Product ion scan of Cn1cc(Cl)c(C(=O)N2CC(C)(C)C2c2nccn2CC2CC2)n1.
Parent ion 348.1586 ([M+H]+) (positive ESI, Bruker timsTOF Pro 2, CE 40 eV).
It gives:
peak(108.069, 20) [C6H8N2+]  peak(123.093, 892) [C7H11N2+]  peak(135.092, 73) [C8H11N2+]  peak(143.001, 501) [C5H4ClN2O+]  peak(177.139, 999) [C11H17N2+]
